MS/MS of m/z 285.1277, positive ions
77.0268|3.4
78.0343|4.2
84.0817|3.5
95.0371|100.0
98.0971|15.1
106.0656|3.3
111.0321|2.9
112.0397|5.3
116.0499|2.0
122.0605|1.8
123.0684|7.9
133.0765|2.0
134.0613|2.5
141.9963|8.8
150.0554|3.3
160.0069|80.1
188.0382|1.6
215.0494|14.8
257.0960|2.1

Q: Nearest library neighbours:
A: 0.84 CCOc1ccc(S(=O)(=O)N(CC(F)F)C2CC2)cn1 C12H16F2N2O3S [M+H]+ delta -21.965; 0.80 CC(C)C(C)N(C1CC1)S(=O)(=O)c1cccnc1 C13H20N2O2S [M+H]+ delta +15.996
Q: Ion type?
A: [M+H]+
Q: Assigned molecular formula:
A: C13H20N2O3S
Q: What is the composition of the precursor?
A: C13H21N2O3S+
Q: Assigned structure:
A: CCOc1ccc(S(=O)(=O)N(C(C)C)C2CC2)cn1
Q: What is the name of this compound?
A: N-cyclopropyl-6-ethoxy-N-(propan-2-yl)pyridine-3-sulfonamide
Q: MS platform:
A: Bruker timsTOF Pro 2
Q: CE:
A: 40 eV
Q: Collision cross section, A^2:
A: 164.7
